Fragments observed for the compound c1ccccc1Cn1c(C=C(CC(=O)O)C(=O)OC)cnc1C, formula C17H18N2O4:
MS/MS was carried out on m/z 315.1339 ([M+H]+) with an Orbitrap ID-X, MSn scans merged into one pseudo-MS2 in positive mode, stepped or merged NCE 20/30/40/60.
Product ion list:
strong (>30%): 65.0385 78.0337 [C5H4N+] 91.0540 [C7H7+] 179.0815 [C9H11N2O2+] 269.1285 [C16H17N2O2+] 315.1337 [C17H19N2O4+]
medium (5-30%): 50.0151 [C4H2+] 51.0229 [C4H3+] 52.0307 [C4H4+] 79.0416 [C5H5N+] 106.0287 115.0542 119.0603 [C7H7N2+] 120.0681 [C7H8N2+] 138.0549 168.0807 183.0917 207.0763 [C10H11N2O3+] 255.1128 [C15H15N2O2+] 283.1077 [C16H15N2O3+]
